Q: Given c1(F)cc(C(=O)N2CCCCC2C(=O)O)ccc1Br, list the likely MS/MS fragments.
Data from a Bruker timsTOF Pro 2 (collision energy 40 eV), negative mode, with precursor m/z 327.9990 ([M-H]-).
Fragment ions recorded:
• 78.9197[100%]
• 110.0609[2%]
• 142.0309[9%]
• 172.9408[27%]
• 182.0613[11%]
• 184.0773[34%]
• 204.0839[22%]
Collision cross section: 166.1
